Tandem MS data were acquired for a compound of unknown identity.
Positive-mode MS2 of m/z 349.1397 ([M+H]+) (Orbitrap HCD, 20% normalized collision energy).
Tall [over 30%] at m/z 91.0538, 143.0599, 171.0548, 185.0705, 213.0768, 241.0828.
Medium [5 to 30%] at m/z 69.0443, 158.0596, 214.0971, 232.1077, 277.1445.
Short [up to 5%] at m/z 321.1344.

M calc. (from [M+H]+): 349.1397 - 1.0073 = 348.1324 Da
Candidates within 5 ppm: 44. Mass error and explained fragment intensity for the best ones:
C13H17ClN10 -0.6 ppm, 93%
C15H20ClF3N4 -1.3 ppm, 74%
C18H16N6O2 -3.0 ppm, 99%
Fragment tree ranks C18H16N6O2 first (-3.0 ppm, RDBE 14).
Observed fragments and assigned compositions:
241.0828 C11H9N6O+, loss of C7H8O
185.0705 C11H9N2O+, loss of C7H8N4O
171.0548 C10H7N2O+, loss of C8H10N4O
158.0596 C10H8NO+, loss of C8H9N5O
143.0599 C9H7N2+, loss of C9H10N4O2
91.0538 C7H7+, loss of C11H10N6O2; benzyl/tropylium
In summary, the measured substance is C1(c2ccccn2)C(C(=O)OCc2ccccc2)=C(C)Nc2nnnn21, of composition C18H16N6O2.
